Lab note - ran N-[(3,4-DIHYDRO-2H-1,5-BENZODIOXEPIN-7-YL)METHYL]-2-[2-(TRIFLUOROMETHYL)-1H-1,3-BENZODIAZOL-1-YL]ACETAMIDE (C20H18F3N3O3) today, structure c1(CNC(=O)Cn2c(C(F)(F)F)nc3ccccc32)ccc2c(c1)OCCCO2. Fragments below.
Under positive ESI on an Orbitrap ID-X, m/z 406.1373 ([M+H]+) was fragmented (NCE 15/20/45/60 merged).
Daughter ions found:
Large, above 30% of base peak:
163.0752 [C10H11O2+] 406.1372 [C20H19F3N3O3+]
Medium, 5-30%:
117.0695 [C9H9+] 135.0438 [C8H7O2+]
Small, below 5%:
79.0538 [C6H7+] 107.0487 [C7H7O+] 123.0437 [C7H7O2+] 135.0801 [C9H11O+]
